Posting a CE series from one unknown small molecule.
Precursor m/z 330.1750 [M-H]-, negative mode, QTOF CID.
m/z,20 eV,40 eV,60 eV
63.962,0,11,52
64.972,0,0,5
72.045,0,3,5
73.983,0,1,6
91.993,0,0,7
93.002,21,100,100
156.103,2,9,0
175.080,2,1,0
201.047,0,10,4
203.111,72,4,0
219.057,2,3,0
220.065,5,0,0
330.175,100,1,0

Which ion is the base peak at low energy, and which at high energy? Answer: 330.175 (C16H28NO4S-) and 93.002 (C2H5O2S-), respectively.
FRAGMENTS: 203.111 C10H19O2S-, 93.002 C2H5O2S-, 63.962 O2S-
FORMULA: C16H29NO4S
SMILES: CC(C(=O)NCC1CCCO1)S(=O)(=O)C1CCC(C)(C)CC1
